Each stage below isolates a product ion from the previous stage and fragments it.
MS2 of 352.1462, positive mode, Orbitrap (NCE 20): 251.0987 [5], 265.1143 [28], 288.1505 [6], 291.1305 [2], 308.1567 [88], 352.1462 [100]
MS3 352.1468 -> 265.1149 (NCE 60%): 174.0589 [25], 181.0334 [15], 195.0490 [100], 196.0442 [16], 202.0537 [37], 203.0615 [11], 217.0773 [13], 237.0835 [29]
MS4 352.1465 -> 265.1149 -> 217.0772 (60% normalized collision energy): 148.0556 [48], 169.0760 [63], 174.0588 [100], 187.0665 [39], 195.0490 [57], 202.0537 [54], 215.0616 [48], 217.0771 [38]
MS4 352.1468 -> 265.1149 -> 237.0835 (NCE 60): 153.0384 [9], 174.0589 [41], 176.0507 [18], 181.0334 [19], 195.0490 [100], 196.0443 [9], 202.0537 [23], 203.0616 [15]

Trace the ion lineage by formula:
C17H20F2N3O3+ -(C3H5NO2)-> C14H15F2N2O+ -(C2H5F)-> C12H10FN2O+
C17H20F2N3O3+ -(C3H5NO2)-> C14H15F2N2O+ -(C2H4)-> C12H11F2N2O+
Anyone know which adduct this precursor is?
[M+H]+
Proposed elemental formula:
C17H19F2N3O3
Identify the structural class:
Quinolines and derivatives / Quinoline carboxylic acids
Output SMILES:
CCn1cc(C(=O)O)c(=O)c2cc(F)c(N3CCNC(C)C3)c(F)c21
Any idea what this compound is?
lomefloxacin
